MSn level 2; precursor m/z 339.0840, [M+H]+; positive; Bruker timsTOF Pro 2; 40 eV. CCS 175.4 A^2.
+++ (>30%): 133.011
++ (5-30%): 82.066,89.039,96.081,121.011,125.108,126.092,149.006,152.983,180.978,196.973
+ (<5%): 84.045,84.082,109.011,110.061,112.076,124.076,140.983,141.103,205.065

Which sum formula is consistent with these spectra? C15H18N2O3S2
Which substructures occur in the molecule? lactam, sulfonamide, benzene ring, thiophene
Tentative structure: CN1CCC(CNS(=O)(=O)c2cc3ccccc3s2)CC1=O
